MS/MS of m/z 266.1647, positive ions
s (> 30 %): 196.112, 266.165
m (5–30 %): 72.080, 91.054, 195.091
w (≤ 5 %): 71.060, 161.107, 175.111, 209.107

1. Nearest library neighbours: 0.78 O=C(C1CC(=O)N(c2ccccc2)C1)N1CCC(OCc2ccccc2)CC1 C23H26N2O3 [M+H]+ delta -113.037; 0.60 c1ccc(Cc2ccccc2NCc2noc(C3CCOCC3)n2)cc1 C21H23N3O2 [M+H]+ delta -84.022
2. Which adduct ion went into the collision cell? [M+H]+
3. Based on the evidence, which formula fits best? C17H19N3
4. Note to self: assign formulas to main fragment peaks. 196.112 C14H14N+; 91.054 C7H7+
5. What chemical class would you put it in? Phenylmethylamines
6. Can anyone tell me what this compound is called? antazoline
7. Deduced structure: c1ccc(CN(CC2=NCCN2)c2ccccc2)cc1
8. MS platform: Orbitrap ID-X
9. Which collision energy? 20% (normalized)
